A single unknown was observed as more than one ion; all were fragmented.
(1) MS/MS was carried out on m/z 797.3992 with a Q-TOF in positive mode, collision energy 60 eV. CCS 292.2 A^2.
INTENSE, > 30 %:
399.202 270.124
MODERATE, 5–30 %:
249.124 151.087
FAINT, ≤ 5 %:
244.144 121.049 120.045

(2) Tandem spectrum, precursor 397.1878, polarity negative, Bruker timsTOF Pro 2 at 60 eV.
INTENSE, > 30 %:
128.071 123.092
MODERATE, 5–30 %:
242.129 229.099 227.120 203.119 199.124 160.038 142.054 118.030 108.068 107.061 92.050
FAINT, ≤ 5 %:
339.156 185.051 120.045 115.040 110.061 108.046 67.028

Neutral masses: 398.1960 from 797.3992 as [2M+H]+, 398.1951 from 397.1878 as [M-H]-.
What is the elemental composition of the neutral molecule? C21H26N4O4
Can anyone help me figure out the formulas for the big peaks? from the [2M+H]+ precursor, 399.202 C21H27N4O4+; 270.124 C15H16N3O2+; 249.124 C13H17N2O3+; 151.087 C8H11N2O+
Please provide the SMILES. [nH]1nc(C(C)(C)C)cc1C(=O)Nc1ccc(C(=O)N2CCC(C(=O)O)CC2)cc1
